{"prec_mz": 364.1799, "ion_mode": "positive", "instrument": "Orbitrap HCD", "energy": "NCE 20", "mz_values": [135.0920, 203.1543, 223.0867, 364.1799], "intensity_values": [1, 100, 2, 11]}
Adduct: [M+H]+
Formula: C17H25N5O2S
Fragments: 203.1543 C13H19N2+
Smiles: Cn1cnc(S(=O)(=O)NCc2nn(C3CCCC3)c3c2CCCC3)c1
